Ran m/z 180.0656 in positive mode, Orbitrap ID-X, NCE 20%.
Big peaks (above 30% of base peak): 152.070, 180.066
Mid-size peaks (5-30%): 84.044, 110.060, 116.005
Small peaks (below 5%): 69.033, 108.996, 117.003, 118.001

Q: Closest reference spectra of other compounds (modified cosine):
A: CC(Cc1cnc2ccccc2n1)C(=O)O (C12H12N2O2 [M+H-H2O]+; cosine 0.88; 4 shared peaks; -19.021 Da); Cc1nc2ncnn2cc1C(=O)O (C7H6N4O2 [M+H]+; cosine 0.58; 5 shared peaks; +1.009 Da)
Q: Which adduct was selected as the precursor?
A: [M+H-H2O]+
Q: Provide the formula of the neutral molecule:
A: C9H11NO4
Q: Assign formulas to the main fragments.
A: 152.070 C8H10NO2+; 110.060 C6H8NO+; 84.044 C4H6NO+
Q: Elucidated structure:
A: Cc1cc(O)cc(=O)n1C(C)C(=O)O
